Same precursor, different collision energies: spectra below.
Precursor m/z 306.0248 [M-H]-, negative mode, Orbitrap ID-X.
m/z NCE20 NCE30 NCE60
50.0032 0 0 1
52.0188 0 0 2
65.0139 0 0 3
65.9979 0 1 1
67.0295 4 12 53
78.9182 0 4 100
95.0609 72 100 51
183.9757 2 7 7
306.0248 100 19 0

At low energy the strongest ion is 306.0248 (C13H13BrN3O-), but at high energy 78.9182 (Br-) outgrows it.
1. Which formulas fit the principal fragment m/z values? 95.0609 C5H7N2-, 78.9182 Br-, 67.0295 C3H3N2-
2. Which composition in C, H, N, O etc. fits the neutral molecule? C13H14BrN3O
3. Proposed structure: CCn1cc(C(=O)Nc2ccc(Br)c(C)c2)cn1
